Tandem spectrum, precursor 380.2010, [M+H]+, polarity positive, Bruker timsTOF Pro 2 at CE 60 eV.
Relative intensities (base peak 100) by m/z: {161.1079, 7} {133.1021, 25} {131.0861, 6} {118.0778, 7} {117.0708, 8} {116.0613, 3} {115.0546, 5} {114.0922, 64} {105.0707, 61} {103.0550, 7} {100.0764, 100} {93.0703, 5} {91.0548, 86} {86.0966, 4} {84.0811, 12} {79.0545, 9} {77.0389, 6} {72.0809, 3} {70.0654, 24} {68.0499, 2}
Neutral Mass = 379.1930
Fragments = 133.1021 C10H13+, 114.0922 C6H12NO+, 105.0707 C8H9+, 100.0764 C5H10NO+, 91.0548 C7H7+
Formula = C19H29N3O3S
Groups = tertiary amine; nitrile; sulfonamide; benzene ring; morpholine
Smiles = CCC(C)c1ccc(S(=O)(=O)N(CCC#N)CCN2CCOCC2)cc1
